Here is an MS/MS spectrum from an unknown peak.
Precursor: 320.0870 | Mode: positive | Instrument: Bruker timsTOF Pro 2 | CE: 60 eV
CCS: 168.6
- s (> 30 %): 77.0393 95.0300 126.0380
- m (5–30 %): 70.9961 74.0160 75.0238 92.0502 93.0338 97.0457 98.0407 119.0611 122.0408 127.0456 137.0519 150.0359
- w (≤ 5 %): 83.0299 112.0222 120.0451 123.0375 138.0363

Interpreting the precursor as [M+H]+ gives M = 320.0870 - 1.0073, i.e. 319.0797 Da.
Taking C15H14FN3O2S from the 64 candidates at 10 ppm (+2.0 ppm error, RDBE 10).
Product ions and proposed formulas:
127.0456 C6H9NS+, loss of C9H6FN2O2
97.0457 C6H6F+, loss of C9H9N3O2S
95.0300 C6H4F+, loss of C9H11N3O2S
93.0338 C6H5O+, loss of C9H10FN3OS
83.0299 C5H4F+, loss of C10H11N3O2S
These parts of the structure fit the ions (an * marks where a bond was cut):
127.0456 *Cc1csc(CC)n1
97.0457 *c1ccccc1F
95.0300 *c1ccccc1F
93.0338 *Oc1ccccc1*
Compound: 5-[(2-ethyl-1,3-thiazol-4-yl)methyl]-3-[(2-fluorophenoxy)methyl]-1,2,4-oxadiazole. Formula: C15H14FN3O2S. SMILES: CCc1nc(Cc2nc(COc3ccccc3F)no2)cs1.
